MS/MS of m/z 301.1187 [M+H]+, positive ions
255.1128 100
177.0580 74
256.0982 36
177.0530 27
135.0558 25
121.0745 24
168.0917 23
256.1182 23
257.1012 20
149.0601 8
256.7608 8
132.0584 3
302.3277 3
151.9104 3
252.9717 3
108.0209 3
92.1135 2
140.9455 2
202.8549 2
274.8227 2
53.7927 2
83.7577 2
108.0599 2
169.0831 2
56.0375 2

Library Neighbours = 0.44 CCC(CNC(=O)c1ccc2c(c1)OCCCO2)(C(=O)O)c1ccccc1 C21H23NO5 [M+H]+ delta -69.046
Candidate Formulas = C16H16N2O4 (+1.4 ppm), C17H12N6 (-3.1 ppm), C10H17N6O3P (+4.8 ppm), C10H21ClN2O6 (+8.7 ppm); 43 CHNOPSFCl formulas within 10 ppm
Formula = C16H16N2O4
Fragments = 256.0982 C15H14NO3+; 255.1128 C15H15N2O2+; 149.0601 C9H9O2+; 135.0558 C7H7N2O+; 132.0584 C9H8O+; 121.0745 C7H9N2+
Neutral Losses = CH3NO (formamide (or NH3 + CO)) to 256.0982; CH2O2 (formic acid (or H2O + CO)) to 255.1128
Rdbe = 10
Smiles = Cn1cccc1C(=O)NC(C(=O)O)c1ccc2c(c1)CCO2
Instrument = Bruker timsTOF Pro 2
Collision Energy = 20/40/60 eV combined
Ccs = 252.4
